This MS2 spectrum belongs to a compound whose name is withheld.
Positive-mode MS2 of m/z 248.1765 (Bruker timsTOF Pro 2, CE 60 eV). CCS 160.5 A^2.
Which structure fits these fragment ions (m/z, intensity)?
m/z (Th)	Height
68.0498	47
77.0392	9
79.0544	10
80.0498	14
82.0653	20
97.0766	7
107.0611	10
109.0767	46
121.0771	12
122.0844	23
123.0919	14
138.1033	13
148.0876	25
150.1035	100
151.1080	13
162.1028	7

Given [M+H]+, one obtains M = 248.1765 - 1.0073 = 247.1692 Da.
We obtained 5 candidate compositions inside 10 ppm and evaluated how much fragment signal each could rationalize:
C11H22FN3O2 -1.5 ppm, 20%
C14H21N3O +3.1 ppm, 96%
C12H26NO2P -3.6 ppm, 48%
C7H18FN9 +9.3 ppm, 88%
The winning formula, C14H21N3O, shows a +3.1 ppm deviation and RDBE 6.
Observed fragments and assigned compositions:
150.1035 C8H12N3+, loss of C6H10O
148.0876 C8H10N3+, loss of C6H12O
122.0844 C7H10N2+, loss of C7H12NO
109.0767 C6H9N2+, loss of C8H13NO
82.0653 C5H8N+, loss of C9H14N2O
80.0498 C5H6N+, loss of C9H16N2O
68.0498 C4H6N+, loss of C10H16N2O
Cleavage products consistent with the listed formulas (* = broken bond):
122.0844 *c1nc(C)nc(C)c1C
Taken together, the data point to Cc1nc(C)c(C)c(N2CCC3(CCOC3)C2)n1 (C14H21N3O).
